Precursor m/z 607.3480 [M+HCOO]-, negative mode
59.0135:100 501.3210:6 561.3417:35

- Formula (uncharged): C32H50O8
- Peak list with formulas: 561.3417 C32H49O8-, 501.3210 C30H45O6-, 59.0135 C2H3O2-
- Which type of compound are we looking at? Steroids and steroid derivatives / Cucurbitacins
- functional_groups: ester; ketone; alcohol; steroid-type tetracycle
- Give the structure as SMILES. CC(=O)OC(C)(C)CCC(=O)C(C)(O)C1C(O)CC2(C)C3CC=C4C(CC(O)C(O)C4(C)C)C3(C)C(=O)CC12C
- Structure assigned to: Cucurbitacin IIa
- Where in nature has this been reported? Hemsleya pengxianensis, Hemsleya graciliflora and others
- Instrument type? Orbitrap ID-X
- Which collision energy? NCE 15
